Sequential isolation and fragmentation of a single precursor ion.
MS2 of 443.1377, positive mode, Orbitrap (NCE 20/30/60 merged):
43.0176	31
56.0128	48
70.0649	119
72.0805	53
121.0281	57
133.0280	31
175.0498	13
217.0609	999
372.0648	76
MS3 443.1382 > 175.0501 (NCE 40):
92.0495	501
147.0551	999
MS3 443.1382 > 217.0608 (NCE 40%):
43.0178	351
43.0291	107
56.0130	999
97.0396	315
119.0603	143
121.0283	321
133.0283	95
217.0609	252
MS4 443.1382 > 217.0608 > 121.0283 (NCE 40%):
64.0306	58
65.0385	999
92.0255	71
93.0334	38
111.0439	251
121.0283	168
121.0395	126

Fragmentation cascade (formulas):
C21H23N4O5S+ -(C12H16N2O3S)-> C9H7N2O2+
C21H23N4O5S+ -(C10H14N2O2S)-> C11H9N2O3+ -(C4H4N2O)-> C7H5O2+
Which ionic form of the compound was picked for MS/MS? [M+H]+. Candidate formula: C21H22N4O5S. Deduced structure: Cc1nc(COc2ccc(C(=O)Nc3ccc(S(=O)(=O)N(C)C4CC4)cc3)cc2)no1.
